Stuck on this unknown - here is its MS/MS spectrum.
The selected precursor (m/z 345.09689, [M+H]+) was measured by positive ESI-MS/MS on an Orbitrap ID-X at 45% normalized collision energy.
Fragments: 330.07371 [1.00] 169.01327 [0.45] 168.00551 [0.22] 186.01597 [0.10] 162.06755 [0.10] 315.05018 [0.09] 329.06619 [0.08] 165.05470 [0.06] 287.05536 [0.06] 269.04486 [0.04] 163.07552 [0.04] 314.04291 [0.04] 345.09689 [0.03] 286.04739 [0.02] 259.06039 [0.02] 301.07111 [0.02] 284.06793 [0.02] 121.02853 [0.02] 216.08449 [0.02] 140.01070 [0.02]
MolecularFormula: C18H16O7
Predicted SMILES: c1(=O)cc(-c2ccc(OC)c(OC)c2)oc2cc(O)c(OC)c(O)c12
Give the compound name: Eupatilin
Known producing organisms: Chrysanthemum indicum, Artemisia argyi and others
